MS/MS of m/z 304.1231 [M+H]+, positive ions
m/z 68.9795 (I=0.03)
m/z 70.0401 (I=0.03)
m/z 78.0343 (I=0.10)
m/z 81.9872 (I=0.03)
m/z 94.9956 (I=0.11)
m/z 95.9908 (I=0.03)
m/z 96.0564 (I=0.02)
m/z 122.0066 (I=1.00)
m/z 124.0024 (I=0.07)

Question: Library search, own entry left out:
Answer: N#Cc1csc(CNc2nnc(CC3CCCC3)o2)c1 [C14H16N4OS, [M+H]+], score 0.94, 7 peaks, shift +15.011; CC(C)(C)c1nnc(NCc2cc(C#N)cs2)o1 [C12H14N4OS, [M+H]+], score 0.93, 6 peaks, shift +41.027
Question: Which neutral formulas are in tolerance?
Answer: C15H23Cl2NO (+0.5 ppm), C14H17N5OS (+1.5 ppm), C10H22FNO6S (+2.1 ppm), C11H24ClFNO3P (-2.7 ppm), C10H19F2NO7 (+9.5 ppm); 35 CHNOPSFCl formulas within 10 ppm
Question: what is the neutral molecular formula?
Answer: C14H17N5OS
Question: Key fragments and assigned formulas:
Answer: 122.0066 C6H4NS+, 94.9956 C5H3S+, 78.0343 C5H4N+, 70.0401 C2H4N3+
Question: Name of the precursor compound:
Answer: 5-{[2-(4-ethyl-4H-1,2,4-triazol-3-yl)morpholin-4-yl]methyl}thiophene-3-carbonitrile
Question: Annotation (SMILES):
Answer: CCn1cnnc1C1CN(Cc2cc(C#N)cs2)CCO1
Question: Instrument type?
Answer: Bruker timsTOF Pro 2
Question: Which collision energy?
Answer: 60 eV
Question: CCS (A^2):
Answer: 171.6
